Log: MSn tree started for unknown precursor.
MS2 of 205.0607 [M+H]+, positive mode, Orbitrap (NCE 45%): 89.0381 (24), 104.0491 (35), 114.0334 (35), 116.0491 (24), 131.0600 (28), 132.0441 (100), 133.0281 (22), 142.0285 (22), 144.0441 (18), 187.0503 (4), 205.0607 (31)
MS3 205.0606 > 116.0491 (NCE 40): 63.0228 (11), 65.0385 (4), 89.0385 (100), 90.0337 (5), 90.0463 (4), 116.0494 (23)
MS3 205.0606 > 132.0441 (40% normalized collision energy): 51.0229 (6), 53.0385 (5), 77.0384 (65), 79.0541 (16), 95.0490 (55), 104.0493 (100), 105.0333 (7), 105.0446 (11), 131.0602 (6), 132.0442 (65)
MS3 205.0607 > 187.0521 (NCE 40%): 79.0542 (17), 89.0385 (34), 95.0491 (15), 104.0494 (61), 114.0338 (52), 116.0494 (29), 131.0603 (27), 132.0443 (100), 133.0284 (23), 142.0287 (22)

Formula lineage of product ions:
C10H9N2O3+ -(C2H3NO3)-> C8H6N+
C10H9N2O3+ -(C2H3NO2)-> C8H6NO+
Formula: C10H8N2O3
Smiles: O=C(O)C1=NNC(=O)C1c1ccccc1
